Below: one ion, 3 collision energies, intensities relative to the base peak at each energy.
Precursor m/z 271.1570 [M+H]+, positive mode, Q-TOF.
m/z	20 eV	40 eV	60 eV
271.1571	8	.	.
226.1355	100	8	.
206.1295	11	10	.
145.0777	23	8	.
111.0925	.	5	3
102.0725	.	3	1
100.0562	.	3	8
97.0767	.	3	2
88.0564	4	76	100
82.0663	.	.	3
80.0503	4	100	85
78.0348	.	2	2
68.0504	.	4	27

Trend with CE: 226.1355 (C11H17FN3O+) dominant early, 88.0564 (C4H7FN+) dominant late.
fragments: 226.1355 C11H17FN3O+, 145.0777 C6H10FN2O+, 88.0564 C4H7FN+, 68.0504 C4H6N+
formula: C12H19FN4O2
smiles: CCN(CCC#N)C(=O)CN1CC(F)CC1C(N)=O
